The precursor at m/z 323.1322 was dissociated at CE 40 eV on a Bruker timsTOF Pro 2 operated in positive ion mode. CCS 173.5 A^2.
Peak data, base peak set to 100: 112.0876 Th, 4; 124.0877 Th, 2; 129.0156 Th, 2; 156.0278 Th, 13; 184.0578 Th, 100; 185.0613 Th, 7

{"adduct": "[M+H]+", "candidate_formulas": "C15H16F2N4O2 (+2.5 ppm), C15H24F2OS2 (+3.9 ppm), C13H22O9 (-4.5 ppm), C15H25ClFO2P (-4.8 ppm), C11H22ClF3N2O3 (-6.8 ppm); 49 CHNOPSFCl formulas within 10 ppm", "formula": "C15H16F2N4O2", "groups": "amide; aniline nitrogen; benzene ring; pyrazole; aryl fluoride", "smiles": "Cc1cc(NC(=O)CN2CCOc3cc(F)c(F)cc32)n(C)n1", "name": "2-(6,7-difluoro-3,4-dihydro-2H-1,4-benzoxazin-4-yl)-N-(1,3-dimethyl-1H-pyrazol-5-yl)acetamide"}
